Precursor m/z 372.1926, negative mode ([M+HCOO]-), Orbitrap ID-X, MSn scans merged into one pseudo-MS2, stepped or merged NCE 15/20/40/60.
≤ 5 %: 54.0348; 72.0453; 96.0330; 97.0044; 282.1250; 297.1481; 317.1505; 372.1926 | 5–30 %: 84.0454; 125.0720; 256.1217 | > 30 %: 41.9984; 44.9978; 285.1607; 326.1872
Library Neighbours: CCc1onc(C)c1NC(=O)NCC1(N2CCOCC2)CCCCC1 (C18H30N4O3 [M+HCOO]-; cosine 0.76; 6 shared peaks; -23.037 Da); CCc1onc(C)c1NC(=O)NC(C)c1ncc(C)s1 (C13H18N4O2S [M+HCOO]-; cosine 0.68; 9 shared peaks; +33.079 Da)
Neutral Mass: 327.1947
Formula: C19H25N3O2
Fragments: 326.1872 C19H24N3O2-; 285.1607 C17H21N2O2-; 41.9984 CNO-
Rdbe: 9
Smiles: CCc1onc(C)c1NC(=O)NCC1CCc2ccccc2CC1
